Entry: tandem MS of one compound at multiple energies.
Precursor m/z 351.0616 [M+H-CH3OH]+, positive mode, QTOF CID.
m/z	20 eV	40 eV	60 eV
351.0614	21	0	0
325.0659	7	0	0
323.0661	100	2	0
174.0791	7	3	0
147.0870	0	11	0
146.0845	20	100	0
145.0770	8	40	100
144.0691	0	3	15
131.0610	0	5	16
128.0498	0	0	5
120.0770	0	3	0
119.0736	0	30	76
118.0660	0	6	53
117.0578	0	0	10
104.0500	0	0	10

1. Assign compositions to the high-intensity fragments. 323.0661 C15H13F2N2O2S+; 117.0578 C8H7N+
2. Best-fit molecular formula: C17H16F2N2O4S
3. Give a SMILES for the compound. COCN1C(=O)CCc2cc(NS(=O)(=O)c3ccc(F)cc3F)ccc21
